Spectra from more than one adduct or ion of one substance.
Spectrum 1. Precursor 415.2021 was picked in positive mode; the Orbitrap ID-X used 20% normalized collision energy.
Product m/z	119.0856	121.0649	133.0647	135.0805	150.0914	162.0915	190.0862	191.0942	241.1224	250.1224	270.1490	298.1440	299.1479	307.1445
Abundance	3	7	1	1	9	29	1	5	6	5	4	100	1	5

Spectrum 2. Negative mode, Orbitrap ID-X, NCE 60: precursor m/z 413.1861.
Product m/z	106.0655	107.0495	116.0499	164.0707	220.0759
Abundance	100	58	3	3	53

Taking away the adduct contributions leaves 414.1948 from 415.2021 as [M+H]+, 414.1934 from 413.1861 as [M-H]-.
- Proposed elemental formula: C26H26N2O3
- Peak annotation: from the [M+H]+ precursor, 307.1445 C19H19N2O2+, 298.1440 C18H20NO3+, 162.0915 C10H12NO+, 150.0914 C9H12NO+, 121.0649 C8H9O+
- Enter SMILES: COc1ccc(C(CNC(=O)COc2ccccc2C)c2c[nH]c3ccccc23)cc1
